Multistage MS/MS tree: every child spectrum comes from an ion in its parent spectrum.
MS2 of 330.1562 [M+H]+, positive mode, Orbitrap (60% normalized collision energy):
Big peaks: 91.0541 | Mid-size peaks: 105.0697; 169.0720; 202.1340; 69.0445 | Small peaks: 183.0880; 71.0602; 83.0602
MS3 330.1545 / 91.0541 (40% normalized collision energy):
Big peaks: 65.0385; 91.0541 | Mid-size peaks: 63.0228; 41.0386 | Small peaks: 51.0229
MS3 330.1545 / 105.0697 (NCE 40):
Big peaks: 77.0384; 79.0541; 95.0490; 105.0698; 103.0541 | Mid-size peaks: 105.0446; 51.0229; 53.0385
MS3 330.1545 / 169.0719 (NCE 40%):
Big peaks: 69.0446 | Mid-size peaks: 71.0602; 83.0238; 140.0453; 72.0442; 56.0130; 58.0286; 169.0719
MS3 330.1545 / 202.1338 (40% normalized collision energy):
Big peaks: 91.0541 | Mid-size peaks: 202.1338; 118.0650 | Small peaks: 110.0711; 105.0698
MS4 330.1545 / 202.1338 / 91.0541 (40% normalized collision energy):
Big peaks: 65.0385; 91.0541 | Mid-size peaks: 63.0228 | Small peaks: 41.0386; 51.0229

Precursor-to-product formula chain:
C16H20N5O3+, minus C9H13N5O3 gives C7H7+
C16H20N5O3+, minus C8H11N5O3 gives C8H9+
C16H20N5O3+, minus C10H11NO gives C6H9N4O2+
Based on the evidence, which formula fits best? C16H19N5O3
Resolved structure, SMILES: COc1nc(OC)nc(N2CCN(Cc3ccccc3)C(=O)C2)n1
